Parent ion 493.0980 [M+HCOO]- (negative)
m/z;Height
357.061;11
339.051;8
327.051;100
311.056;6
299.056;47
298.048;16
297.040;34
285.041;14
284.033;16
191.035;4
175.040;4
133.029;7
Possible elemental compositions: C16H21ClN4O9 (+0.2 ppm), C15H29O9PS2 (+1.6 ppm), C21H20O11 (-1.7 ppm); 176 CHNOPSFCl formulas within 5 ppm
What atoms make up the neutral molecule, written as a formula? C21H20O11
Note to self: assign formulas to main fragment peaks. 357.061 C18H13O8-, 339.051 C18H11O7-, 327.051 C17H11O7-, 299.056 C16H11O6-, 298.048 C16H10O6-, 297.040 C16H9O6-, 285.041 C15H9O6-, 284.033 C15H8O6-
Ring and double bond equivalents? 12
Identify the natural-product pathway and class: Shikimates and Phenylpropanoids / Flavonoids
What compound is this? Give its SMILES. OC1C(c2c(O)cc(O)c3c(=O)cc(-c4ccc(O)c(O)c4)oc23)OC(CO)C(O)C1O
What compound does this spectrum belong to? Orientin
List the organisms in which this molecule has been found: Passiflora incarnata, Vitex polygama, Trollius chinensis, Retama sphaerocarpa, among others
Instrument: Orbitrap ID-X
Which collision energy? NCE 60%
